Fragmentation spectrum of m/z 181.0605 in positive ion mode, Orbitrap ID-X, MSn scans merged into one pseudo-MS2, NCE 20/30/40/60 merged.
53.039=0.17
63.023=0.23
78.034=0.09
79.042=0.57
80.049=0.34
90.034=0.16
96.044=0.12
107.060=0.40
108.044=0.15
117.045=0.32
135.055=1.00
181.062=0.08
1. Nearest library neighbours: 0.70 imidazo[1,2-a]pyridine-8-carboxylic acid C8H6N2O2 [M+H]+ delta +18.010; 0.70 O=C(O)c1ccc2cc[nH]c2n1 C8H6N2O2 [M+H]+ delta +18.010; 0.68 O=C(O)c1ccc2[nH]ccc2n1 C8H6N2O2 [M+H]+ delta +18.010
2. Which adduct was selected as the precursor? [M+H]+
3. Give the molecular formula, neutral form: C8H8N2O3
4. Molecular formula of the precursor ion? C8H9N2O3+
5. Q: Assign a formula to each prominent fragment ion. 135.055 C7H7N2O+, 107.060 C6H7N2+, 79.042 C5H5N+
6. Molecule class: Carboxylic acids and derivatives / Amino acids, peptides, and analogues
7. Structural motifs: carboxylic acid; amide; pyridine
8. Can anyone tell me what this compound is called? Nicotinuric acid
9. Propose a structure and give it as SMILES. O=C(O)CNC(=O)c1cccnc1
